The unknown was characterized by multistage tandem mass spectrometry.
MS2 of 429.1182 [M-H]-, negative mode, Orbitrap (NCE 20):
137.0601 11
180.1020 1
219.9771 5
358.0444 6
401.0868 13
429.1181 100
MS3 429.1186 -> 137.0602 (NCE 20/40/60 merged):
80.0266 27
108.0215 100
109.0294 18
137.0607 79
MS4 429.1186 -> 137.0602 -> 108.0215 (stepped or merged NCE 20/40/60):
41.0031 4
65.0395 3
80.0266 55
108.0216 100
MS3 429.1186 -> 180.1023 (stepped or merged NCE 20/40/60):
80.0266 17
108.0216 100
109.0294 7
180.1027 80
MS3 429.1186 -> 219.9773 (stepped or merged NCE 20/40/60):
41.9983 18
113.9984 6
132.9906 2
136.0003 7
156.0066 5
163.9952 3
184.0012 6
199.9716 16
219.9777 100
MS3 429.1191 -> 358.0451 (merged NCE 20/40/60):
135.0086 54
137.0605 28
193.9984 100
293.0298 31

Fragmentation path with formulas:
C20H21ClF3N2O3- -(C12H12ClF3N2O)-> C8H9O2- -(C2H5)-> C6H4O2-
C20H21ClF3N2O3- -(C10H7ClF3NO)-> C10H14NO2-
C20H21ClF3N2O3- -(C12H19NO2)-> C8H2ClF3NO-
1. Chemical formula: C20H22ClF3N2O3
2. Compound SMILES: CCOc1cccc(OCCN(C)C)c1C(=O)Nc1ccc(Cl)c(C(F)(F)F)c1
